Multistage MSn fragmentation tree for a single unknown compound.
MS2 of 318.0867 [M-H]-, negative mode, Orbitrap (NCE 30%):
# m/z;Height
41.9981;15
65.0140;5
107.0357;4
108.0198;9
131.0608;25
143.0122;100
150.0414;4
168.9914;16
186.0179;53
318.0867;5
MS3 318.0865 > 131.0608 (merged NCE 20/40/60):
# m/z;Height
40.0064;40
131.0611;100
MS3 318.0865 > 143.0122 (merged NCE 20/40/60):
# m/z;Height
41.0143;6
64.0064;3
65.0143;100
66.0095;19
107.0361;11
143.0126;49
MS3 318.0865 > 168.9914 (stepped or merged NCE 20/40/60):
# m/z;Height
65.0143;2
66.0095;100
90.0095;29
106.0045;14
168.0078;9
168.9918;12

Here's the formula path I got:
C13H13ClN7O- -(C5H6ClN5O)-> C8H7N2-
C13H13ClN7O- -(C9H9N3O)-> C4H4ClN4-
C13H13ClN7O- -(C8H11N3)-> C5H2ClN4O-
1. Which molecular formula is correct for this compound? C13H14ClN7O
2. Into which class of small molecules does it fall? Pyrazines
3. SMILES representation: NC(=NCc1ccccc1)NC(=O)c1nc(Cl)c(N)nc1N
4. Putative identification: Benzamil
